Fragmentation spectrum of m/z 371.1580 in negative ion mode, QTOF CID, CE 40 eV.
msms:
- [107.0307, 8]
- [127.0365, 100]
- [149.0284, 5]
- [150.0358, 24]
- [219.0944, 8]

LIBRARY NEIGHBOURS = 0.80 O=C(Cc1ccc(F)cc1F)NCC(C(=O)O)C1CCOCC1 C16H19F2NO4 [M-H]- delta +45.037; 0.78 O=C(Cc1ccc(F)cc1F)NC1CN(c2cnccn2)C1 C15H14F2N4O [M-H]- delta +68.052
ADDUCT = [M-H]-
FORMULA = C21H22F2N2O2
FRAGMENTS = 150.0358 C8H5FNO-, 127.0365 C7H5F2-, 107.0307 C7H4F-
RDBE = 11
SMILES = O=C(Cc1cccc(F)c1F)NC1CCN(C(=O)CCc2ccccc2)C1
